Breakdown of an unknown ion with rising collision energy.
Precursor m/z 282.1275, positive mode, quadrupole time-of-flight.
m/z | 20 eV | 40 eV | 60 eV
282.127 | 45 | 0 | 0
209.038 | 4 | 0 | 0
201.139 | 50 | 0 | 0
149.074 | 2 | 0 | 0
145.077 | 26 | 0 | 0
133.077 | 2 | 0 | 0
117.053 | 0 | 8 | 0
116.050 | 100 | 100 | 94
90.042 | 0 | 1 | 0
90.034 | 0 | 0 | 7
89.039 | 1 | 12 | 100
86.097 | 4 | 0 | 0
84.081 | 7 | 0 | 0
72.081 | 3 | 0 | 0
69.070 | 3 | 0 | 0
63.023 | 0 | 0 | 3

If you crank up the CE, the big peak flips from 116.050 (C8H6N+) to 89.039 (C7H5+).
1. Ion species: [M+H]+
2. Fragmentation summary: 116.050 C8H6N+, 89.039 C7H5+
3. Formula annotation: C13H19N3O2S
4. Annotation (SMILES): CCCC(N)CNS(=O)(=O)Cc1cccc(C#N)c1
